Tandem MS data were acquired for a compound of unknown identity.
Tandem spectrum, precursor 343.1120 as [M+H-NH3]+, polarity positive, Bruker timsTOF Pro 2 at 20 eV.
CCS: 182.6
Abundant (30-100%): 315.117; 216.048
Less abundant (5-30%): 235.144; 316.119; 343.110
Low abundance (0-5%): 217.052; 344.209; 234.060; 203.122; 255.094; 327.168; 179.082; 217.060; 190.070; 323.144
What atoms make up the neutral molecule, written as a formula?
C18H21N3O3S
Substructure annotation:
amide; benzene ring; morpholine; thiazole
Tentative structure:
Cc1ccc(Cc2nc(C(=O)N3CCOC(C)C3C(N)=O)cs2)cc1
